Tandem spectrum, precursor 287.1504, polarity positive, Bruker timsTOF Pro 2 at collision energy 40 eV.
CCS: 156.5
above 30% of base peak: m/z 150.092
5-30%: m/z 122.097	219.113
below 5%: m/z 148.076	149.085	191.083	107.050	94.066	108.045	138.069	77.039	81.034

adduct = [M+H-CH3OH]+
formula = C16H22N4O3
groups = methoxy, urea, pyrrolidine, furan, imidazole
smiles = COCc1ccc(C2CCCN2C(=O)NCCn2ccnc2)o1
